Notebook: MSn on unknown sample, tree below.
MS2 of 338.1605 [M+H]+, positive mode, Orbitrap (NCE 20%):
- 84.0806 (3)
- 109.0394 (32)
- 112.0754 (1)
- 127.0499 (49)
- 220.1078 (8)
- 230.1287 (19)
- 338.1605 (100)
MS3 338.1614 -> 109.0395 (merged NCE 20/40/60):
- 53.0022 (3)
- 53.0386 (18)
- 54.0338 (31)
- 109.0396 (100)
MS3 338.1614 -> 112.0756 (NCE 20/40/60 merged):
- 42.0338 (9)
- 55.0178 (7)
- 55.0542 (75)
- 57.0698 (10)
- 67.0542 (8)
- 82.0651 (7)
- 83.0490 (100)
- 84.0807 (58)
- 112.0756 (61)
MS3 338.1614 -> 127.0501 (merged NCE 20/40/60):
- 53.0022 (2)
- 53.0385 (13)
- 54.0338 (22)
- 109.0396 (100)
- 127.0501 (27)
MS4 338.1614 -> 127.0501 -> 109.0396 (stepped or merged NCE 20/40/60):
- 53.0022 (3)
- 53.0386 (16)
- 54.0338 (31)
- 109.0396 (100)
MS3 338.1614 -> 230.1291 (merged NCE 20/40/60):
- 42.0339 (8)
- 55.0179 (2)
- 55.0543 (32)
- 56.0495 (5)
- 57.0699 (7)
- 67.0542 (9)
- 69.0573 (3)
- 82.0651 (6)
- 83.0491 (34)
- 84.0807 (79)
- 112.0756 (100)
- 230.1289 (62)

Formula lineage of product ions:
C18H20N5O2+ -(C13H15N3O)-> C5H5N2O+
C18H20N5O2+ -(C12H10N4O)-> C6H10NO+
C18H20N5O2+ -(C5H4N2O)-> C13H16N3O+
Formula	C18H19N5O2
Smiles	n1oc(C2CN(C(=O)c3cc(C)[nH]n3)CC2C)nc1-c1ccccc1
